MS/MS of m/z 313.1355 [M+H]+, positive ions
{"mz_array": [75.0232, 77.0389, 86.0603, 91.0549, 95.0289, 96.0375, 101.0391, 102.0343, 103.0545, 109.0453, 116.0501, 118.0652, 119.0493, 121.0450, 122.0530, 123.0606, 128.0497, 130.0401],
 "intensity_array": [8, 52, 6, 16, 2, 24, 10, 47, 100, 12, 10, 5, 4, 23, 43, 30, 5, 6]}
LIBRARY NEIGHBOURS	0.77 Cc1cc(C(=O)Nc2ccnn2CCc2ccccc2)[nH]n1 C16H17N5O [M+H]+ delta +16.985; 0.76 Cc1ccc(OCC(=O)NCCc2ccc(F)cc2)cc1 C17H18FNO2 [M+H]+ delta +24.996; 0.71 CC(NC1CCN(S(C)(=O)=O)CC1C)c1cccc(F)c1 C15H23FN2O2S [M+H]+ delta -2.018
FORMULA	C18H17FN2O2
DIAGNOSTIC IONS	109.0453 = fluorobenzyl, 77.0389 = phenyl
GROUPS	amide, nitrile, benzene ring, aryl fluoride
SMILES	CC(Oc1ccc(C#N)cc1)C(=O)NCCc1cccc(F)c1
INSTRUMENT	Bruker timsTOF Pro 2
COLLISION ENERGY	60 eV
CCS	178.7
